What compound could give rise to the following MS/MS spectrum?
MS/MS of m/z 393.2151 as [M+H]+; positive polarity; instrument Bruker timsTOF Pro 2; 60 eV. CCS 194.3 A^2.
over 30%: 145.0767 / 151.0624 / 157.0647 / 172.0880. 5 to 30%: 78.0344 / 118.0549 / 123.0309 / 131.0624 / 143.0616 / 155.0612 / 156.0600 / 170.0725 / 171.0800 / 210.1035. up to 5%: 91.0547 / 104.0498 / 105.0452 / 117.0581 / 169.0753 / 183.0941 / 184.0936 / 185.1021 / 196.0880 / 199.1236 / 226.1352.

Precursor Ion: C20H25N8O+
Formula: C20H24N8O
Smiles: CC1(C)Cc2c(cnn2-c2ccccn2)CN(C(=O)c2nc3n(n2)CCCN3)C1
